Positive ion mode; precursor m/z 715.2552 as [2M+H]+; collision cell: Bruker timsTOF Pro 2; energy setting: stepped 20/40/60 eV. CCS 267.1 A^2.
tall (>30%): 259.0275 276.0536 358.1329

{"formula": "C19H20ClN3O2", "rdbe": "11", "groups": "amide; benzene ring; pyridine; aryl chloride", "smiles": "O=C(Nc1ccc(Cl)c(C(=O)NC2CCCCC2)c1)c1ccncc1"}
